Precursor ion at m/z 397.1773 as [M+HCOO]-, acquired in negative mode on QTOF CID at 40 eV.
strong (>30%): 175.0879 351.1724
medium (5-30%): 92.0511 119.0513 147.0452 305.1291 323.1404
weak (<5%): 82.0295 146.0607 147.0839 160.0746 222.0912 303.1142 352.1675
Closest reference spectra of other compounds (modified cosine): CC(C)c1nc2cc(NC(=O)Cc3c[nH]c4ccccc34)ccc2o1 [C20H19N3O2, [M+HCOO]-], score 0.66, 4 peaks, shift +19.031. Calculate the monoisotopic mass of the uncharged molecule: 352.1787. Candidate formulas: C21H24N2O3 (+1.1 ppm), C16H27F3N2OS (-1.5 ppm), C13H29ClN6OS (-6.0 ppm), C17H20N8O (+8.8 ppm); 48 CHNOPSFCl formulas within 10 ppm. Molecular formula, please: C21H24N2O3. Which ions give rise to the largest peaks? 351.1724 C21H23N2O3-; 175.0879 C10H11N2O-; 147.0452 C9H7O2-. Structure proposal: CCOc1ccccc1CCC(=O)Nc1cccc(C(=O)NC2CC2)c1.
